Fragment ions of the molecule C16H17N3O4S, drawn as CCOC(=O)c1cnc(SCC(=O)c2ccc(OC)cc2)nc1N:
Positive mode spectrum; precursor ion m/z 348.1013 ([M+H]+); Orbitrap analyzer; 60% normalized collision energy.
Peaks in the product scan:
m/z:
135.0439 121.0646 184.0176 111.0009 95.0489 166.0070 125.0595 95.0238 125.0343 105.0446 124.0504 212.0127
intensity:
100 37 23 13 7 7 6 5 5 3 3 2
ion:
[C8H7O2+] [C8H9O+] [C6H6N3O2S+] [C4H3N2S+] [C6H7O+] [C6H4N3OS+] - - - [C6H5N2+] [C5H6N3O+] [C7H6N3O3S+]
